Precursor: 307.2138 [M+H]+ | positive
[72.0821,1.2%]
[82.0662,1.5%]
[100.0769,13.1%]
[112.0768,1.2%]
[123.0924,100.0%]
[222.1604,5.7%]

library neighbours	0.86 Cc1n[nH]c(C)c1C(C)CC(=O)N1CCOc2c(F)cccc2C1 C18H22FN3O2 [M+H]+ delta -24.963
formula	C16H26N4O2
fragments	222.1604 C12H20N3O+, 123.0924 C7H11N2+, 100.0769 C5H10NO+
smiles	CCC1C(=O)N(CC)CCN1C(=O)C(C)c1c(C)n[nH]c1C
instrument	Bruker timsTOF Pro 2
collision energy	40 eV
ccs	171.9
